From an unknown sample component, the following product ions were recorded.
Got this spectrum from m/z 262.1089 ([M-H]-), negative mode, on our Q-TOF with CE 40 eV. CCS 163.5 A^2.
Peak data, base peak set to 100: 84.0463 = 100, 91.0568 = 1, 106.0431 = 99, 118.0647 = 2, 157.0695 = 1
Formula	C14H17NO4
Smiles	COc1ccccc1CCNC(=O)C1(C(=O)O)CC1
